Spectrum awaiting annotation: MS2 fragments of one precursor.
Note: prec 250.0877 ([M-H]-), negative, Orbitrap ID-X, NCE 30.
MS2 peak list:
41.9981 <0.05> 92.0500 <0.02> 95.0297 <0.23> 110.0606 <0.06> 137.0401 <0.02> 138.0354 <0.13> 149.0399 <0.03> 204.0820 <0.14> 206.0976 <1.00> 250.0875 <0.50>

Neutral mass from [M-H]-: 250.0877 + 1.0073 = 251.0950 Da.
Neutral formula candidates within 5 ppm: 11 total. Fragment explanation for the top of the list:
C7H15FN5O2P +0.9 ppm, 30%
C6H11F2N7O2 +3.0 ppm, 32%
C13H14FNO3 -3.2 ppm, 100%
In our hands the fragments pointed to C13H14FNO3: -3.2 ppm, RDBE 7.
Which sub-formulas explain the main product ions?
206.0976 C12H13FNO-, loss of carbon dioxide (CO2)
204.0820 C12H11FNO-, loss of formic acid (or H2O + CO) (CH2O2)
110.0606 C6H8NO-, loss of C7H5FO2
95.0297 C6H4F-, loss of C7H9NO3
41.9981 CNO-, loss of C12H13FO2; cyanate
Likely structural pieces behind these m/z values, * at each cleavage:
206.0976 *C1CCN(C(=O)c2ccc(F)cc2)CC1
204.0820 *C1CCN(C(=O)c2ccc(F)cc2)CC1
95.0297 *c1ccc(F)cc1
With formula C13H14FNO3, the structure that explains the spectrum is c1cc(C(=O)N2CCC(C(=O)O)CC2)ccc1F.
